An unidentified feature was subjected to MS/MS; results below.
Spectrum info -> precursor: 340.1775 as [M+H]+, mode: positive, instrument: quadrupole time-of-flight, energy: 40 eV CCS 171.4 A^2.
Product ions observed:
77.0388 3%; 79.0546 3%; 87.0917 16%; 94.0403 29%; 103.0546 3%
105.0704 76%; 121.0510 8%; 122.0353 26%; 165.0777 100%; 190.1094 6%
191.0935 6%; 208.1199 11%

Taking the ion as [M+H]+, the neutral mass is 340.1775 - 1.0073 = 339.1702 Da.
Mass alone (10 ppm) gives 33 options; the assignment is C18H21N5O2, error +2.1 ppm, RDBE 11.
Fragment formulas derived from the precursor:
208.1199 C9H14N5O+, loss of C9H8O
165.0777 C7H9N4O+, loss of C11H13NO
122.0353 C5H4N3O+, loss of C13H18N2O
121.0510 C5H5N4+, loss of C13H17NO2
105.0704 C8H9+, loss of C10H13N5O2
94.0403 C4H4N3+, loss of C14H18N2O2
87.0917 C4H11N2+, loss of C14H11N3O2
Assign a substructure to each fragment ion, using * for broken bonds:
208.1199 *N1CCN(C(=O)c2nccnc2N)CC1
122.0353 *C(=O)c1nccnc1N
105.0704 *Cc1ccc(C)cc1
94.0403 *c1nccnc1N
Formula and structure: C18H21N5O2; Cc1ccc(CC(=O)N2CCN(C(=O)c3nccnc3N)CC2)cc1
